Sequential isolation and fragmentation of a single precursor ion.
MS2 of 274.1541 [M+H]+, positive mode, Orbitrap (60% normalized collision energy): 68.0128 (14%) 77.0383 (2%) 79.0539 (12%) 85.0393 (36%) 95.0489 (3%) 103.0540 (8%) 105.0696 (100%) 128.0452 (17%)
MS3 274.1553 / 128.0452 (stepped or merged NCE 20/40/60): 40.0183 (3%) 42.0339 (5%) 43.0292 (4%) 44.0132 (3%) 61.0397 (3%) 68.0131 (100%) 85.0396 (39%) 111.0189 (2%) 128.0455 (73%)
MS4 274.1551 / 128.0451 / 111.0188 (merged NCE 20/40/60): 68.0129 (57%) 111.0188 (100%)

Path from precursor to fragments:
C15H20N3O2+, minus C11H14 gives C4H6N3O2+, minus H3N gives C4H3N2O2+
1. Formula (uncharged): C15H19N3O2
2. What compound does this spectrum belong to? Mavacamten
3. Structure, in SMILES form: CC(Nc1cc(=O)n(C(C)C)c(=O)[nH]1)c1ccccc1
